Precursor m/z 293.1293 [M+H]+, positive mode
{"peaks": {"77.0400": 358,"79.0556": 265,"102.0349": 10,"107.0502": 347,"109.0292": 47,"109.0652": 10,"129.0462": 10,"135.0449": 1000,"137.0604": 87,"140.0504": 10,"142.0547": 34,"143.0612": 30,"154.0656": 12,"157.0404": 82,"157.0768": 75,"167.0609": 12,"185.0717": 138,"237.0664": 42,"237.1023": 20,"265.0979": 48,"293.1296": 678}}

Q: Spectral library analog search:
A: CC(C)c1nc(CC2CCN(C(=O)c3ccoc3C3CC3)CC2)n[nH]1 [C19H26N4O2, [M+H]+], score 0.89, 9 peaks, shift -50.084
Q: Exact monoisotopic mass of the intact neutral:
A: 292.1212
Q: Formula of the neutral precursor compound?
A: C18H16N2O2
Q: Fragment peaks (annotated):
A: 135.0449 C8H7O2+, 107.0502 C7H7O+, 77.0400 C6H5+
Q: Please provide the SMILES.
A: N#Cc1cccc2c1CCCN2C(=O)c1ccoc1C1CC1
Q: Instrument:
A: Bruker timsTOF Pro 2
Q: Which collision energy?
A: 20/40/60 eV combined
Q: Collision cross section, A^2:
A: 169.0
